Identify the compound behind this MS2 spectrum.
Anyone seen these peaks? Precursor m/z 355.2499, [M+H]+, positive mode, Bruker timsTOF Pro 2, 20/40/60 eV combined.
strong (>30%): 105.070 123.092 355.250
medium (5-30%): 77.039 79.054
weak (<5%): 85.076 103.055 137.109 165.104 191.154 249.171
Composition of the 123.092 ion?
C7H11N2+
Neutral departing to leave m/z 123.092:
C14H20N2O
Structurally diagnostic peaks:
77.039 = phenyl
Molecular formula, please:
C21H30N4O
Functional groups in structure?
amide; tertiary amine; benzene ring; piperazine; pyrazole
Propose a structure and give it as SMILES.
Cc1ccccc1CN1CCN(C(=O)CCc2c(C)nn(C)c2C)CC1
